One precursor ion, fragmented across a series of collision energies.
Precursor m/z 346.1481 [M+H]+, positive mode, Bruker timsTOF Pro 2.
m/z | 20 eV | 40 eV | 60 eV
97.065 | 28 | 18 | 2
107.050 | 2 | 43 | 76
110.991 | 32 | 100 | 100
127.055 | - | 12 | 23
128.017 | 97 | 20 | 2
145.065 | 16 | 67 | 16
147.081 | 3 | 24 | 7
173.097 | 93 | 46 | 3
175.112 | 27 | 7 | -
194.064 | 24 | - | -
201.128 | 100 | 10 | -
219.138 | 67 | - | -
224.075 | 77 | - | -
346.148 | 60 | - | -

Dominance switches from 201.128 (C14H17O+) to 110.991 (C5H3OS+) across the collision energy range.
Question: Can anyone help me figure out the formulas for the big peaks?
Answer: 224.075 C11H14NO2S+; 219.138 C14H19O2+; 201.128 C14H17O+; 194.064 C10H12NOS+; 175.112 C12H15O+; 173.097 C12H13O+; 147.081 C10H11O+; 145.065 C10H9O+
Question: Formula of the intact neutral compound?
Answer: C19H23NO3S
Question: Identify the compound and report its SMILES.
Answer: CCOc1ccc(C2(CNC(=O)c3cccs3)CCOCC2)cc1
